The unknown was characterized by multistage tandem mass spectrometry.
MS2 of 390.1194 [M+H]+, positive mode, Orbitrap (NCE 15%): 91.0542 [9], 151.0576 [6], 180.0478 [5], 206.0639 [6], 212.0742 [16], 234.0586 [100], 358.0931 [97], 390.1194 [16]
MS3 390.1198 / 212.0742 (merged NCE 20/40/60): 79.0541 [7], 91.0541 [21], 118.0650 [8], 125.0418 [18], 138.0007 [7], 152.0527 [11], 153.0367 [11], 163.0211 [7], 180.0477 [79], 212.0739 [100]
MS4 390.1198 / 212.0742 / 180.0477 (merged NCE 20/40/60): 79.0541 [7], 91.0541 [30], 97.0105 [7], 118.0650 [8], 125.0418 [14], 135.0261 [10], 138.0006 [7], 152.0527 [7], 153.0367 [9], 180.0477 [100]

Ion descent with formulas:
C20H24NO3S2+, minus C10H10OS gives C10H14NO2S+, minus CH4O gives C9H10NOS+
1. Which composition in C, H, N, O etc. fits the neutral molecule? C20H23NO3S2
2. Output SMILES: COC(=O)c1c(NC(=O)C(C)SCc2ccccc2)sc2c1CCCC2
